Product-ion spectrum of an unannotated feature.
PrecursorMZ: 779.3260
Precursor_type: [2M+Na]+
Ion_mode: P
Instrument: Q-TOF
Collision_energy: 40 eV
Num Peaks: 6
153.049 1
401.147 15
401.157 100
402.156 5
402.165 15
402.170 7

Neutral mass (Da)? 378.1667. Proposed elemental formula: C19H21F3N4O. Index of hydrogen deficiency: 10. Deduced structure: O=C(CC(c1ccccc1)C(F)(F)F)N1CCCN(c2cccnn2)CC1.
